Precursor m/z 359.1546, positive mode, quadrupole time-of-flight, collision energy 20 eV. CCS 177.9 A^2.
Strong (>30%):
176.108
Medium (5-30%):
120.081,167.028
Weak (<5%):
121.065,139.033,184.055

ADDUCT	[M+H]+
NEUTRAL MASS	358.1463
FORMULA	C18H22N4O2S
GROUPS	amide; thioether; benzene ring; pyrimidine
SMILES	CCC(=O)Nc1ccc(C(C)NC(=O)C(C)Sc2ncccn2)cc1
